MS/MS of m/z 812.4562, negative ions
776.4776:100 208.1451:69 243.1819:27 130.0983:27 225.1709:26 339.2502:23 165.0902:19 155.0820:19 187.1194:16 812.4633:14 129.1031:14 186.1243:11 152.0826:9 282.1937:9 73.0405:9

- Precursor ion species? [M+Cl]-
- Monoisotopic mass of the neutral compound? 777.4861
- Deduce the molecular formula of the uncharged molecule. C36H63N11O8
- Identify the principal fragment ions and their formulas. 776.4776 C36H62N11O8-; 243.1819 C11H23N4O2-; 208.1451 C11H18N3O-; 187.1194 C7H15N4O2-; 186.1243 C8H16N3O2-; 152.0826 C7H10N3O-; 130.0983 C5H12N3O-; 129.1031 C6H13N2O-
- Propose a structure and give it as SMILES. O=C(NCC(=O)NC(CCCN=C(N)N)C(=O)NC(CC(C)C)C(=O)NC(CCCN)C(N)=O)C(NC(=O)C(CC(C)C)NC(=O)c1ccco1)C(C)CC
- Compound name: 2-furoyl-LIGRLO-amide
- MS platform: Orbitrap ID-X
- Energy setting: NCE 15/20/60 merged
